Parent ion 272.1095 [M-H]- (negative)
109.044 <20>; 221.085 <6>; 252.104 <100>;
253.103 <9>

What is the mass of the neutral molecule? 273.1165
Which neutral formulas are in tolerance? C8H18ClF2N5O (-0.1 ppm), C7H18F2N5O2P (+0.6 ppm), C16H16FNO2 (+1.0 ppm), C8H20FN3O4S (+3.4 ppm), C9H21FNO5P (+9.7 ppm); 23 CHNOPSFCl formulas within 10 ppm
Composition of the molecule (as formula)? C16H16FNO2
What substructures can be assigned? amide; methoxy; benzene ring; aryl fluoride
Structure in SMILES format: COCc1cccc(NC(=O)Cc2ccccc2F)c1
Any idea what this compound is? 2-(2-fluorophenyl)-N-[3-(methoxymethyl)phenyl]acetamide
Instrument: Bruker timsTOF Pro 2
Energy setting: 20 eV
Collision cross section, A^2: 168.7
